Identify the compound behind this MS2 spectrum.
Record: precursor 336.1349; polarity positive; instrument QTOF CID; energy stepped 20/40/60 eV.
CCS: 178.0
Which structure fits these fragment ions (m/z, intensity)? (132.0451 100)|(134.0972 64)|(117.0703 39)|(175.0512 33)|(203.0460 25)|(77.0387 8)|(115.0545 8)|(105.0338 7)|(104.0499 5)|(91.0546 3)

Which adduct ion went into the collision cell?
[M+H]+
State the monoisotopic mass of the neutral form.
335.1270
Neutral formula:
C19H17N3O3
What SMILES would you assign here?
C1c2ccccc2C(C)N1C(=O)Cn1c(=O)[nH]c(=O)c2ccccc21
